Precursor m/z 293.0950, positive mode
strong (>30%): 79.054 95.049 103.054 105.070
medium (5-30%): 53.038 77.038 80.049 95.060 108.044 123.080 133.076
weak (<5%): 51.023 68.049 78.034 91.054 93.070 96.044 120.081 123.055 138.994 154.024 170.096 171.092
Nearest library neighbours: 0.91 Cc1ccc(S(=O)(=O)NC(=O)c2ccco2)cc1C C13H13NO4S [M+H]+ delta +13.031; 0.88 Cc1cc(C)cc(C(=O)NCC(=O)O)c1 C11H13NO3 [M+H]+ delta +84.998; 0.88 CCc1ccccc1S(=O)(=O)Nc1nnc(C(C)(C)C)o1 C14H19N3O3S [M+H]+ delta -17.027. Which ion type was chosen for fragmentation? [M+H]+. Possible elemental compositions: C14H16N2O3S (-1.5 ppm), C14H13F5O (-3.2 ppm), C10H19ClF2O5 (-4.1 ppm), C15H17O4P (+4.4 ppm), C14H14ClFN4 (-4.7 ppm); 26 CHNOPSFCl formulas within 5 ppm. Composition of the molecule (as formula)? C14H16N2O3S. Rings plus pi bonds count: 8. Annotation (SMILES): Cc1ccc(S(=O)(=O)Nc2nocc2C2CC2)cc1C. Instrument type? Orbitrap ID-X. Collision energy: NCE 60.
